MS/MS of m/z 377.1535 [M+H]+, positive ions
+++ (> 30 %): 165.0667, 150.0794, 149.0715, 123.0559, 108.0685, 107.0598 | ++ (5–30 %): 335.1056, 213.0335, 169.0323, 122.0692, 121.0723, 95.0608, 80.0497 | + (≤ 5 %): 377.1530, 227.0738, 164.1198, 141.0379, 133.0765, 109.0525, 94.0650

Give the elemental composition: C19H24N2O4S
Label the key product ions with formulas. 169.0323 C8H9O2S+; 150.0794 C8H10N2O+; 149.0715 C8H9N2O+; 108.0685 C6H8N2+; 107.0598 C6H7N2+
Interpret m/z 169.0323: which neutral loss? C11H16N2O2
Q: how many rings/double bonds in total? 9
Does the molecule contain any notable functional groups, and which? amide; aniline nitrogen; sulfonamide; benzene ring
Compound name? N-[4-(4,5-dimethyl-2-propoxybenzenesulfonamido)phenyl]acetamide
Resolved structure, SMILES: CCCOc1cc(C)c(C)cc1S(=O)(=O)Nc1ccc(NC(C)=O)cc1
Instrument: Bruker timsTOF Pro 2
Energy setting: stepped 20/40/60 eV
Collision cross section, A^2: 192.8
